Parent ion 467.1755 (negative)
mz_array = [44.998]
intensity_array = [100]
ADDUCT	[M+HCOO]-
NEUTRAL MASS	422.1776
CANDIDATE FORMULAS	C23H26N4O2S (-0.8 ppm), C17H31ClF4N2OS (-2.1 ppm), C12H28F2N6O6S (+3.3 ppm), C21H31N2O3PS (-4.7 ppm); 82 CHNOPSFCl formulas within 5 ppm
FORMULA	C23H26N4O2S
SMILES	c1csc2c(=O)n(-c3ccc(C)cc3)c(N3CCC(C(=O)NCC4CC4)CC3)nc12
NAME	N-(CYCLOPROPYLMETHYL)-1-[3-(4-METHYLPHENYL)-4-OXO-3H,4H-THIENO[3,2-D]PYRIMIDIN-2-YL]PIPERIDINE-4-CARBOXAMIDE
INSTRUMENT	Orbitrap ID-X
COLLISION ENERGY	NCE 15
